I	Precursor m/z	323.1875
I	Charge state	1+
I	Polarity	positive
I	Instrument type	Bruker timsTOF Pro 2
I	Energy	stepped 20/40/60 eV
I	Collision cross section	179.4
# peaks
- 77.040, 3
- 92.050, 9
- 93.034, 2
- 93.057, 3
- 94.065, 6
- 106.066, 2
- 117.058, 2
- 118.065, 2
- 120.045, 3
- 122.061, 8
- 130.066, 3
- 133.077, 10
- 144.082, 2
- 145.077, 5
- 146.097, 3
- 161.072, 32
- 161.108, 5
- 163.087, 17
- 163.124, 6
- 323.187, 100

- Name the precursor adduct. [M+H]+
- Anyone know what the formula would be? C19H22N4O
- Which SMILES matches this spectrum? Cc1ncc(C(=O)N2CCC(Cc3ccncc3)C2)c(C2CC2)n1
